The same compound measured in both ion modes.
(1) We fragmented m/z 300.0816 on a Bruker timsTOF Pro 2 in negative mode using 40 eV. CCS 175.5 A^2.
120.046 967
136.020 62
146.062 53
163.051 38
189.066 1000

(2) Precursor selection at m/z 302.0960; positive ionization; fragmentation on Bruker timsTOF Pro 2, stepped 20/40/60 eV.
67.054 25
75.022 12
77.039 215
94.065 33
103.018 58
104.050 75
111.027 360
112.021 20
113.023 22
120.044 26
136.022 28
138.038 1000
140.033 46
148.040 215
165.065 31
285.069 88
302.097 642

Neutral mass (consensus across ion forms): 301.0889 from 300.0816 as [M-H]-; 301.0887 from 302.0960 as [M+H]+
- MolecularFormula: C15H15N3O2S
- For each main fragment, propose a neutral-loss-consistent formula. from the [M+H]+ precursor, 285.069 C15H13N2O2S+; 148.040 C8H6NO2+; 138.038 C7H8NS+; 111.027 C6H7S+; 77.039 C6H5+
- Give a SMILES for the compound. NC(=O)c1ccc(C(=O)NC2CCc3ncsc3C2)cc1
